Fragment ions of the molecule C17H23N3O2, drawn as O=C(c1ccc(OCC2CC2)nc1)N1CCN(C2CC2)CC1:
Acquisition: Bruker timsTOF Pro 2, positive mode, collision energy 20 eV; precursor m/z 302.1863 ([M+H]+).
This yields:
176.071/1.00;302.187/0.32;122.024/0.25;248.140/0.15
